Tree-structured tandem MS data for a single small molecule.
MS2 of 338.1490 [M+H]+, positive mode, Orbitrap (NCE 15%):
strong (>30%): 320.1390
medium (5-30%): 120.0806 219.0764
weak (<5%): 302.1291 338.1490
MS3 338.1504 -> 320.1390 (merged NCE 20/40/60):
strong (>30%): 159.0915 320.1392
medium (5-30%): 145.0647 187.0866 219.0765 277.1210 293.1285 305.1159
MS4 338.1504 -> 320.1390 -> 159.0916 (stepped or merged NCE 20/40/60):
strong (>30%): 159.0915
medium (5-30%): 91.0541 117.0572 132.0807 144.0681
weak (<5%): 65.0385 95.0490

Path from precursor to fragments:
C19H20N3O3+ -(H2O)-> C19H18N3O2+ -(C9H7NO2)-> C10H11N2+
Elemental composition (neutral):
C19H19N3O3
Structure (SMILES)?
COc1cccc(-c2cc(C(=O)Nc3cc(CO)ccc3C)[nH]n2)c1
